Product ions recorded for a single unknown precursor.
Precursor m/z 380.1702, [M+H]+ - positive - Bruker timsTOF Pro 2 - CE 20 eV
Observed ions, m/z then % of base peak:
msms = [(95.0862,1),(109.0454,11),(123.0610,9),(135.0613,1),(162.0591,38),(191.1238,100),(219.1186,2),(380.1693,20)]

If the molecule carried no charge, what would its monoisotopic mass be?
379.1617
The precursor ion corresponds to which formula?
C20H27FNO3S+
Annotate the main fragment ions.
191.1238 C13H16F+; 162.0591 C6H12NO2S+; 123.0610 C8H8F+; 109.0454 C7H6F+
Assignment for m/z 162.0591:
C6H12NO2S+
Proposed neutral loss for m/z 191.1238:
C7H11NO3S
Do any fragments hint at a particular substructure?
109.0454 = fluorobenzyl
What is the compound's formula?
C20H26FNO3S
What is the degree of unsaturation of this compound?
8
Detected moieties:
amide, benzene ring, pyrrolidine, aryl fluoride
SMILES:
O=C(N1CC2CCS(=O)(=O)C2C1)C1(Cc2cccc(F)c2)CCCCC1
